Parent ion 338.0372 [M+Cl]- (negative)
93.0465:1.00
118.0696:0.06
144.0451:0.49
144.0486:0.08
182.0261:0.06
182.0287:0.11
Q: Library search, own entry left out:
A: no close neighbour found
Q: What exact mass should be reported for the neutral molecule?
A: 303.0678
Q: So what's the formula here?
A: C14H13N3O3S
Q: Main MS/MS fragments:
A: 182.0287 C8H8NO2S-; 93.0465 C5H5N2-
Q: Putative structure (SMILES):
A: O=C(Nc1ccncc1)NC1CS(=O)(=O)c2ccccc21
Q: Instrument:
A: Bruker timsTOF Pro 2
Q: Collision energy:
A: 40 eV
Q: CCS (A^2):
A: 175.9
